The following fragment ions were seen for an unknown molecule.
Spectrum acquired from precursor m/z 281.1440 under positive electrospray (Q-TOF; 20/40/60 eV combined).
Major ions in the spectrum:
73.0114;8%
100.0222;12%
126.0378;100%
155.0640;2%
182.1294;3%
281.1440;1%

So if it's [M+H]+, the molecule itself is 281.1440 - 1.0073 = 280.1367 Da.
Q: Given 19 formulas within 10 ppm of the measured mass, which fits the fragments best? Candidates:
C10H21FN4O2S -0.7 ppm, 100%
C11H25N2O2PS -2.5 ppm, 100%
C13H20N4OS +3.4 ppm, 100%
Equal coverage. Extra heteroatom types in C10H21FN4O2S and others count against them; C13H20N4OS stands (+3.4 ppm, RDBE 6).
Fragment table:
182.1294 C9H16N3O+, loss of C4H5NS
126.0378 C6H8NS+, loss of C7H13N3O
100.0222 C4H6NS+, loss of C9H15N3O
Assign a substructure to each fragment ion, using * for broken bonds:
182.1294 *C(C)NCc1nc(C(C)(C)C)no1
126.0378 *C(C)c1nc(C)cs1
100.0222 *c1nc(C)cs1
The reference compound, Cc1csc(C(C)NCc2nc(C(C)(C)C)no2)n1, has the formula C13H20N4OS.
